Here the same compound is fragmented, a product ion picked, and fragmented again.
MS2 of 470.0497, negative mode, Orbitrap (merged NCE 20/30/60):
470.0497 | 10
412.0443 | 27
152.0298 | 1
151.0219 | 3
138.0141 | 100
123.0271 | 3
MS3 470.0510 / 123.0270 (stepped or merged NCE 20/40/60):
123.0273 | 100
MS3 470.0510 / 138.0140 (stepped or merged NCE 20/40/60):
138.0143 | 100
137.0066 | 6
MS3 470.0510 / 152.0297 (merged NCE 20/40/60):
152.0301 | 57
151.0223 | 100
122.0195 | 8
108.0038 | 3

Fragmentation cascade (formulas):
C21H16F4NO3S2-, minus C14H9F4NO3S gives C7H7S-
C21H16F4NO3S2-, minus C14H10F4NO2S gives C7H6OS-
C21H16F4NO3S2-, minus C13H8F4NO2S gives C8H8OS-
Q: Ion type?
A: [M-H]-
Q: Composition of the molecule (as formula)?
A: C21H17F4NO3S2
Q: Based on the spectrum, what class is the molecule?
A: Phenoxyacetic acid derivatives
Q: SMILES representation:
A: c1cc(OCC(=O)O)c(C)cc1SCc1sc(-c2ccc(C(F)(F)F)c(F)c2)nc1C
